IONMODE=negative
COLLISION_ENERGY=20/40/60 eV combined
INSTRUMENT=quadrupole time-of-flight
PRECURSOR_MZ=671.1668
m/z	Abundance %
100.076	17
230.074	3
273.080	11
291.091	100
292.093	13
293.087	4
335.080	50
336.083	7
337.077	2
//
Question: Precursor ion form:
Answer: [2M-H]-
Question: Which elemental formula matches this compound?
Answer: C16H17ClN2O4
Question: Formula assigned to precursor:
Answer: C32H33Cl2N4O8-
Question: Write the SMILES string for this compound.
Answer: CC(C)C(C(=O)O)C(=O)NCc1cc(-c2ccc(Cl)cc2)no1
